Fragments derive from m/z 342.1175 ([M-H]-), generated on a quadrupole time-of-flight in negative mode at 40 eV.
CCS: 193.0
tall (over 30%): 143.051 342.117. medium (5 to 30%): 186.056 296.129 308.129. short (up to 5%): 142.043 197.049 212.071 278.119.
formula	C19H21NO3S
name	4-hydroxy-N-{6-oxa-2-thiaspiro[4.5]decan-9-yl}naphthalene-2-carboxamide
smiles	O=C(NC1CCOC2(CCSC2)C1)c1cc(O)c2ccccc2c1
